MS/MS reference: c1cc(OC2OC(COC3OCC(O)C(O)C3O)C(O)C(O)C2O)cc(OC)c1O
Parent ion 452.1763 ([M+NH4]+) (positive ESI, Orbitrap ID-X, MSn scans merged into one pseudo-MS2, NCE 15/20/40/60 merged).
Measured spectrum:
TALL (over 30%): 141.055 [C7H9O3+], 115.039 [C5H7O3+], 109.028 [C6H5O2+], 81.033 [C5H5O+]. MEDIUM (5 to 30%): 85.028 [C4H5O2+], 73.028 [C3H5O2+], 57.033 [C3H5O+], 53.039 [C4H5+].
